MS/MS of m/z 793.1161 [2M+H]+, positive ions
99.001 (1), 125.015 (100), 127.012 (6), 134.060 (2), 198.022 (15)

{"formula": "C17H17ClN2O5S", "diagnostic_ions": "125.015 = chlorobenzyl", "smiles": "CNS(=O)(=O)c1ccc(C(=O)N(CC(=O)O)Cc2ccc(Cl)cc2)cc1", "name": "2-{N-[(4-chlorophenyl)methyl]-1-[4-(methylsulfamoyl)phenyl]formamido}acetic acid", "instrument": "Bruker timsTOF Pro 2", "collision_energy": "60 eV", "ccs": "275.9"}
